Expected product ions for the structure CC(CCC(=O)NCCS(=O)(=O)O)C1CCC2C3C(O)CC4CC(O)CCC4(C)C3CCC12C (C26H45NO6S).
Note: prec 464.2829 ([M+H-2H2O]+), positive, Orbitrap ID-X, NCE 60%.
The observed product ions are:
55.0539 24 C4H7+
67.0539 26 C5H7+
81.0696 40 C6H9+
91.0539 25 C7H7+
93.0695 43 C7H9+
95.0852 37 C7H11+
105.0695 36 C8H9+
107.0852 38 C8H11+
109.1009 21 C8H13+
119.0852 31 C9H11+
121.1007 26 C9H13+
126.0216 100 C2H8NO3S+
133.1008 34 C10H13+
145.1006 27 C11H13+
147.1165 22 C11H15+
159.1165 21 C12H15+
